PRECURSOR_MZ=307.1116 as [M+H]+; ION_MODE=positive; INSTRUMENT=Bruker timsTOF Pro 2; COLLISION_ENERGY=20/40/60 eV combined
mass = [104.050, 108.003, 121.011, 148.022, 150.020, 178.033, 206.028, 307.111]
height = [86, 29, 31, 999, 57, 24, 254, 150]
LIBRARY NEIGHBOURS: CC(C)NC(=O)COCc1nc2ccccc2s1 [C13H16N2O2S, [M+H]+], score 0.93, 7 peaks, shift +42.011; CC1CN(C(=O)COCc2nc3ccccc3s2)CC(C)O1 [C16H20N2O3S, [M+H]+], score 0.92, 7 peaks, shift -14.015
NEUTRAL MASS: 306.1038
FORMULA: C15H18N2O3S
FRAGMENTS: 206.028 C10H8NO2S+, 148.022 C8H6NS+
SMILES: C1COCC(C)N1C(=O)COCc1nc2ccccc2s1
NAME: 2-[(1,3-benzothiazol-2-yl)methoxy]-1-(3-methylmorpholin-4-yl)ethan-1-one
